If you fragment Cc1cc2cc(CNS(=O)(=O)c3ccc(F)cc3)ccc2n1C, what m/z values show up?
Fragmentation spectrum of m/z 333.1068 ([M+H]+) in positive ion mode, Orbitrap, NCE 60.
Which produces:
113.0394 = 18, 123.0350 = 41, 131.0727 = 10 (C9H9N+), 146.0961 = 23 (C10H12N+), 157.0888 = 2 (C11H11N+), 158.0963 = 100 (C11H12N+), 158.9910 = 26 (C6H4FO2S+)
